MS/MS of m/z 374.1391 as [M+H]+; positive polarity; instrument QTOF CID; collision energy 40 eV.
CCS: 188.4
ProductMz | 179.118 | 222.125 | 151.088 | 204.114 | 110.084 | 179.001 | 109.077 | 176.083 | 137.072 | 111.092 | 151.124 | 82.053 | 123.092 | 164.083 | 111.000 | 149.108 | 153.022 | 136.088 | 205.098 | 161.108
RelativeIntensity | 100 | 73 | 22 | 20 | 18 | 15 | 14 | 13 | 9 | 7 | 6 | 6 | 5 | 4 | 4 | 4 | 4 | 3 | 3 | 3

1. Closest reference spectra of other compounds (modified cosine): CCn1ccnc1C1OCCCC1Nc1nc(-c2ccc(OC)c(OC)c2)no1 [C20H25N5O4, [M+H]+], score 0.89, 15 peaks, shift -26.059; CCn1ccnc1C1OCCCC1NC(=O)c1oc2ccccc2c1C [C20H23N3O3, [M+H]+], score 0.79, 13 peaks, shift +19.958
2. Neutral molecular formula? C18H20ClN5O2
3. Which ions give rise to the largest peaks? 204.114 C11H14N3O+; 179.118 C10H15N2O+; 179.001 C8H4ClN2O+; 110.084 C6H10N2+; 109.077 C6H9N2+
4. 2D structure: CCn1ccnc1C1OCCCC1Nc1nc(-c2cccc(Cl)c2)no1
